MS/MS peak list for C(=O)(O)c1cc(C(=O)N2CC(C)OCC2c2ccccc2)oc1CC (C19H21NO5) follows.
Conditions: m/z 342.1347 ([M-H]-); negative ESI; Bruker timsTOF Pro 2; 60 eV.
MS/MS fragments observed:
130.0659 100 C9H8N-
93.0348 79 C6H5O-
78.0110 78 C5H2O-
132.0824 35 C9H10N-
196.0766 31 C13H10NO-
142.0664 24 C10H8N-
186.0572 18 C11H8NO2-
77.0403 13 C6H5-
166.0667 11
158.0612 10 C10H8NO-
119.0514 9 C8H7O-
107.0372 7
CCS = 191.6
